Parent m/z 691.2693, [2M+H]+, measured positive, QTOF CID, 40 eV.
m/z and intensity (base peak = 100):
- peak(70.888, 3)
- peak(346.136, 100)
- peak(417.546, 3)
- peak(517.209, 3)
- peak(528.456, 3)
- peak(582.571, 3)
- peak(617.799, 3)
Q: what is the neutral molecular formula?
C15H18F3N3O3
Which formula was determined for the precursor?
C30H37F6N6O6+
